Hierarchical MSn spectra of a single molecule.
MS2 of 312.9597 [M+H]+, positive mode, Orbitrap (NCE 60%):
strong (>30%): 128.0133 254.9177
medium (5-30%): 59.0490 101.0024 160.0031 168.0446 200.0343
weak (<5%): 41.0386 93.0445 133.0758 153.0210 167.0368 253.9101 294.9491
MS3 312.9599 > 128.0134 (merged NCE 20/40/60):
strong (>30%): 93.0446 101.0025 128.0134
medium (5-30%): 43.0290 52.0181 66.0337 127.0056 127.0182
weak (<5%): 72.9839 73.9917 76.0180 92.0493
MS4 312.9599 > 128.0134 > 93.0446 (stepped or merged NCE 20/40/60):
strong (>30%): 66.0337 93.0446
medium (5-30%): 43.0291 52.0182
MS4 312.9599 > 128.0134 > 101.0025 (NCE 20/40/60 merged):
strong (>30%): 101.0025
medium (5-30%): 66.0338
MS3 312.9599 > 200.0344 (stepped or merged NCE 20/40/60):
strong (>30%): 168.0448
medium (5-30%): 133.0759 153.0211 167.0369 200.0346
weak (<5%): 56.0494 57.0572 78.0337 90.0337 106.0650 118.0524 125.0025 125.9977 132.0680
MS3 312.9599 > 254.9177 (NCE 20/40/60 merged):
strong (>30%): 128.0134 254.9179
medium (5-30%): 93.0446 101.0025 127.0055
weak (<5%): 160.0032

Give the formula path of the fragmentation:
C8H11ClIN2O+ -(C3H6O)-> C5H5ClIN2+
- Which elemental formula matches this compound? C8H10ClIN2O
- What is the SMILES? CC(CO)Nc1cc(I)c(Cl)cn1
